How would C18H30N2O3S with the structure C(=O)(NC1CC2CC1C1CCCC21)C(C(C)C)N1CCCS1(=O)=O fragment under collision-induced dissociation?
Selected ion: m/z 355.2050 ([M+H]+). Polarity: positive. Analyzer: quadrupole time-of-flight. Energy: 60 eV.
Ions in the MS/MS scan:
176.075; 1.00 <C7H14NO2S+>
135.118; 0.12 <C10H15+>
134.027; 0.08 <C4H8NO2S+>
128.108; 0.12 <C7H14NO+>
122.028; 0.09 <C3H8NO2S+>
112.113; 0.47 <C7H14N+>
110.097; 0.49 <C7H12N+>
108.081; 0.05 <C7H10N+>
107.086; 0.13 <C8H11+>
107.017; 0.11 <C3H7O2S+>
96.081; 0.55 <C6H10N+>
95.073; 0.06 <C6H9N+>
93.070; 0.27 <C7H9+>
91.055; 0.12 <C7H7+>
84.081; 0.74 <C5H10N+>
82.065; 0.11 <C5H8N+>
81.070; 0.07 <C6H9+>
79.055; 0.16 <C6H7+>
77.039; 0.13 <C6H5+>
70.065; 0.10 <C4H8N+>
CCS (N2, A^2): 185.1
